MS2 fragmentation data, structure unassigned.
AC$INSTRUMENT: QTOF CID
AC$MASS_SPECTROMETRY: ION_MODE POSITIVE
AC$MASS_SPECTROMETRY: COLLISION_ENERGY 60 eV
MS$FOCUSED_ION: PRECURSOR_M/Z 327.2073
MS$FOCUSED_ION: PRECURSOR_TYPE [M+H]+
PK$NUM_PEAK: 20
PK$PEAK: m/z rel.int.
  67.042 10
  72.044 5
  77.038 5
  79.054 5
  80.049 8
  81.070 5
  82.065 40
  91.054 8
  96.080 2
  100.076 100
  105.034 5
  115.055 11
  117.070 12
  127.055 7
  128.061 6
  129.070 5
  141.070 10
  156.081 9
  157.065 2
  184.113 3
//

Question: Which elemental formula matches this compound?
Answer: C20H26N2O2
Question: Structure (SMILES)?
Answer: C1CCC=C1CNC(=O)N1CCCC2OC(c3ccccc3)CC21
